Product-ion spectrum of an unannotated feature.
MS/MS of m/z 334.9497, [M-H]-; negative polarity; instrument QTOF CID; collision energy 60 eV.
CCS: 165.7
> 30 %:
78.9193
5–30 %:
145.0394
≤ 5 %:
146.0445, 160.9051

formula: C13H9BrN2O2S
smiles: O=C1CN(C(=O)c2ccc(Br)s2)c2ccccc2N1
